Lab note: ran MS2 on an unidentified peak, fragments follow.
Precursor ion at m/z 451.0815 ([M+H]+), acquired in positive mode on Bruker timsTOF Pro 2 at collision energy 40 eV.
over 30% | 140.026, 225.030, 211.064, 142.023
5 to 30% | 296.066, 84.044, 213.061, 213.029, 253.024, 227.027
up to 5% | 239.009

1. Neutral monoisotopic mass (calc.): 450.0729
2. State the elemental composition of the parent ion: C20H18ClF2N4O2S+
3. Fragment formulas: 225.030 C10H7F2N2S+, 213.029 C9H7F2N2S+, 211.064 C10H12ClN2O+, 140.026 C7H7ClN+, 84.044 C4H6NO+
4. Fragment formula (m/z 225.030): C10H7F2N2S+
5. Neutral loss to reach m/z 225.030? C10H11ClN2O2
6. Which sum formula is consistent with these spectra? C20H17ClF2N4O2S
7. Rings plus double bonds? 13
8. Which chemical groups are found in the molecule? amide, tertiary amine, benzene ring, thiazole, aryl fluoride, aryl chloride
9. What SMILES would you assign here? C(C(=O)Nc1nc(-c2ccc(F)c(F)c2)cs1)N(C)CC(=O)Nc1ccccc1Cl
